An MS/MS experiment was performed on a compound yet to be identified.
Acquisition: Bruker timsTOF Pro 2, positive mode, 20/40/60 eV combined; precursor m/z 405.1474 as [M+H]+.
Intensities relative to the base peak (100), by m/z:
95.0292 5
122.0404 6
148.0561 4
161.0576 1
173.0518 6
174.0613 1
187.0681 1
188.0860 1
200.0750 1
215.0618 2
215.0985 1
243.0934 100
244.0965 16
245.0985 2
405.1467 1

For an [M+H]+ ion, the uncharged species has mass 405.1474 - 1.0073 = 404.1401 Da.
Mass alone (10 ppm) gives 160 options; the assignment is C21H17FN6O2, error +1.0 ppm, RDBE 16.
Peak-by-peak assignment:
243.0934 C14H12FN2O+, loss of C7H6N4O
173.0518 C10H6FN2+, loss of C11H12N4O2
95.0292 C6H4F+, loss of C15H14N6O2
Proposed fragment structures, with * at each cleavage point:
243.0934 *C(=O)c1nn(-c2ccc(F)cc2)c2c1CCCC2
95.0292 *c1ccc(F)cc1
Everything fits 4-(1H-1,2,3,4-tetrazol-1-yl)phenyl 1-(4-fluorophenyl)-4,5,6,7-tetrahydro-1H-indazole-3-carboxylate, C21H17FN6O2, SMILES O=C(Oc1ccc(-n2cnnn2)cc1)c1nn(-c2ccc(F)cc2)c2c1CCCC2.
